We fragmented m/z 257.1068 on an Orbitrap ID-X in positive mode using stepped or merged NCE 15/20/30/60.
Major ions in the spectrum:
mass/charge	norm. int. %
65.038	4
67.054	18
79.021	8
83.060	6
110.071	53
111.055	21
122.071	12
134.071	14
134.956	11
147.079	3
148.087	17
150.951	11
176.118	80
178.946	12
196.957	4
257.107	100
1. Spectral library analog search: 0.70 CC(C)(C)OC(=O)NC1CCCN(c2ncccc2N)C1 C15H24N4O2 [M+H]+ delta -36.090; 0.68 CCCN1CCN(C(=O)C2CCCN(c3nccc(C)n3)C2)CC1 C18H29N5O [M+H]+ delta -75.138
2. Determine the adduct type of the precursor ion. [M+H]+
3. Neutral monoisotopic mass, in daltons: 256.0994
4. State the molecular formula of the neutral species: C10H16N4O2S
5. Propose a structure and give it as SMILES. Cc1cnc(NCC2(S(N)(=O)=O)CCC2)nc1
